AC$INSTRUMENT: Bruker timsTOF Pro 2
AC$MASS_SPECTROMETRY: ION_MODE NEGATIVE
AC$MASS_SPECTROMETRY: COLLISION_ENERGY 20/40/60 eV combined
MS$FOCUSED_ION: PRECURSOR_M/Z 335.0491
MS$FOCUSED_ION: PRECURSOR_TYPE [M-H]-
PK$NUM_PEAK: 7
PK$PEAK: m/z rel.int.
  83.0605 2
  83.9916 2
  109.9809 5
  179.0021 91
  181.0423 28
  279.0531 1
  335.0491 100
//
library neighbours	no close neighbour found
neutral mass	336.0560
candidate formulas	C13H13ClN6OS (+1.1 ppm), C19H5FN6 (+1.2 ppm), C10H14ClFN6O2S (-2.3 ppm), C13H12F4N2O2S (+2.4 ppm), C13H7F3N6O2 (-5.6 ppm); 118 CHNOPSFCl formulas within 10 ppm
formula	C13H13ClN6OS
precursor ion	C13H12ClN6OS-
rdbe	10
smiles	c1ccc(Cl)c(-c2nnc(SCc3nnnn3CCC)o2)c1
